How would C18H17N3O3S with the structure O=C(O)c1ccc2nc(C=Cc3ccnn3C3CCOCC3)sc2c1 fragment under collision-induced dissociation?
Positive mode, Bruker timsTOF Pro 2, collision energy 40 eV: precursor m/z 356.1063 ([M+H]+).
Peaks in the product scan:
strong (>30%): 272.050
medium (5-30%): 109.012 199.046 200.062 244.042 254.038 273.049 284.052
Ion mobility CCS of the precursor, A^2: 193.1
